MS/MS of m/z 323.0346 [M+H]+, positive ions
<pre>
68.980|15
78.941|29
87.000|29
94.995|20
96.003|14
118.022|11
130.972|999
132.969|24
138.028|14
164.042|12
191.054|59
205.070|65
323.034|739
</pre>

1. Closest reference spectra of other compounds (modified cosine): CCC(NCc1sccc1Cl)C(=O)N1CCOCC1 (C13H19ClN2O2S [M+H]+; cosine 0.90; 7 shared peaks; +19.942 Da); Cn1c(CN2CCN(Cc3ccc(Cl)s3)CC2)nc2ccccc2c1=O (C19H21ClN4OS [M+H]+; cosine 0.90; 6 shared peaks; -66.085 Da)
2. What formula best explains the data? C11H10ClF3N4S
3. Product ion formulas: 205.070 C7H8F3N4+, 191.054 C6H6F3N4+, 130.972 C5H4ClS+
4. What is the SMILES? FC(F)(F)c1nnc2n1CCN(Cc1cc(Cl)cs1)C2
5. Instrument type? Bruker timsTOF Pro 2
6. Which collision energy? 20/40/60 eV combined
7. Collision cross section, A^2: 167.5
